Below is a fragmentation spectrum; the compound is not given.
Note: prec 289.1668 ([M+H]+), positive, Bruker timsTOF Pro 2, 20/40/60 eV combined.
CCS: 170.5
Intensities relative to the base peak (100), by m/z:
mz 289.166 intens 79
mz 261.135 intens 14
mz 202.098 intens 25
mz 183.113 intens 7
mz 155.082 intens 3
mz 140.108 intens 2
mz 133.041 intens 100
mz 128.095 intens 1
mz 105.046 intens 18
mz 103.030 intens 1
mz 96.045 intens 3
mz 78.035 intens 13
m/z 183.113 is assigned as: C9H15N2O2+. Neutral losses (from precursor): C2H4 (ethylene) to 261.135; C4H9NO (morpholine) to 202.098. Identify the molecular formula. C15H20N4O2. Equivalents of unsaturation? 8. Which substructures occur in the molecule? amide, tertiary amine, nitrile, morpholine, pyrrolidine. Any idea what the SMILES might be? Cn1cc(C#N)cc1C(=O)N1CCC(N2CCOCC2)C1. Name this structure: 1-methyl-5-[3-(morpholin-4-yl)pyrrolidine-1-carbonyl]-1H-pyrrole-3-carbonitrile.
